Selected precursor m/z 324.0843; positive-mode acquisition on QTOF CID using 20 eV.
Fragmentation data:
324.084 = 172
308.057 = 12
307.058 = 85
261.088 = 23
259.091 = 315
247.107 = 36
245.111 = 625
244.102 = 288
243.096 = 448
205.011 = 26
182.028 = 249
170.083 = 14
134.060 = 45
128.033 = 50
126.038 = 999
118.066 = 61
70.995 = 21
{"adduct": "[M+H]+", "neutral_mass": "323.0762", "precursor_ion": "C14H18N3O2S2+", "fragments": "245.111 C14H17N2S+, 243.096 C14H15N2S+, 126.038 C6H8NS+", "formula": "C14H17N3O2S2", "rdbe": "8", "groups": "aniline nitrogen, sulfonamide, benzene ring, thiazole", "smiles": "CCc1nc(CN2CCc3cc(S(N)(=O)=O)ccc32)cs1"}
